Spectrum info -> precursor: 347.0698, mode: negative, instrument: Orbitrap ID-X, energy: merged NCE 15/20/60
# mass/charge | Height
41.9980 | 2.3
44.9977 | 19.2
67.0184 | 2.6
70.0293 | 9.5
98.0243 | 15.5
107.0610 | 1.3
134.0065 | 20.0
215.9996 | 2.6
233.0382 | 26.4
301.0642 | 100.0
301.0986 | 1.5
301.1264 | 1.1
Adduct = [M+HCOO]-
Neutral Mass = 302.0725
Precursor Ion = C16H15N2O5S-
Neutral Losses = CH2O2 (formic acid from the adduct) to 301.0642
Diagnostic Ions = 41.9980 = cyanate
Formula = C15H14N2O3S
Groups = amide; alcohol; benzene ring; furan; thiazole
Smiles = CC(O)(CNC(=O)c1ccc2ncsc2c1)c1ccco1
